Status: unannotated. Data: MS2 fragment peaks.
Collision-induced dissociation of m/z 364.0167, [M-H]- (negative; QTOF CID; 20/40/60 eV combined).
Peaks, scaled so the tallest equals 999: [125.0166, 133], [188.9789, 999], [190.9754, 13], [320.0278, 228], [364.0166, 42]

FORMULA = C15H12ClN3O4S
SMILES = n1[nH]c2ccc(NS(=O)(=O)c3cc(Cl)ccc3C)cc2c1C(=O)O
